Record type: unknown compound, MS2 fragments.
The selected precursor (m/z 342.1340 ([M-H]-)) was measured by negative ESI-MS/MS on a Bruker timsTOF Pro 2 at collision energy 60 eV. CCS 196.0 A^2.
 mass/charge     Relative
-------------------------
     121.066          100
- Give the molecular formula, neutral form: C19H21NO5
- Structure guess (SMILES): Cc1ccc(C)c(OC2CCN(C(=O)c3ccc(C(=O)O)o3)CC2)c1
- What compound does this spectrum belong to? 5-[4-(2,5-dimethylphenoxy)piperidine-1-carbonyl]furan-2-carboxylic acid
